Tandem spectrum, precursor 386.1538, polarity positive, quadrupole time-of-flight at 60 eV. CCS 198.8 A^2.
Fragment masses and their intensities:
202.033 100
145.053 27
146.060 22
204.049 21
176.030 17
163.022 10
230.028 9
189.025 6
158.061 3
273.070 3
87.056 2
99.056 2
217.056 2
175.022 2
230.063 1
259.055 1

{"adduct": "[M+H]+", "neutral_mass": "385.1460", "precursor_ion": "C20H24N3O3S+", "formula": "C20H23N3O3S", "name": "4-[2-(2,3-dihydro-1-benzofuran-5-yl)-1,3-thiazole-5-carbonyl]-3-(2-methylpropyl)piperazin-2-one", "smiles": "CC(C)CC1C(=O)NCCN1C(=O)c1cnc(-c2ccc3c(c2)CCO3)s1"}
